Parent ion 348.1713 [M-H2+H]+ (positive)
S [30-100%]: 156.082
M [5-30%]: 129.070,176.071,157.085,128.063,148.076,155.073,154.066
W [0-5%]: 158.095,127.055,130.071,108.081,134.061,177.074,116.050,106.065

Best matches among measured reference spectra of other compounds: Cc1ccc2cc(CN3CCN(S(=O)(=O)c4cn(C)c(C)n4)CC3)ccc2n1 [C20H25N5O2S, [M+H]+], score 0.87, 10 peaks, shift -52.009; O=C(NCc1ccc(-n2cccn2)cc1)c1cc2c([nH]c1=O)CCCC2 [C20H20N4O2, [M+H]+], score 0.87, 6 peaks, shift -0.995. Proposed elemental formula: C21H23N3O2. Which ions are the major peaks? 176.071 C10H10NO2+; 156.082 C11H10N+; 129.070 C10H9+. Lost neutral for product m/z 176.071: C11H12N2. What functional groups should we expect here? amide; aniline nitrogen; benzene ring. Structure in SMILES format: CC(=O)Nc1cc(C(=O)NCc2cccc(N3CC=CC3)c2)ccc1C. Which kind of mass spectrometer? Bruker timsTOF Pro 2. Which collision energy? 40 eV. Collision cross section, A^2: 194.2.
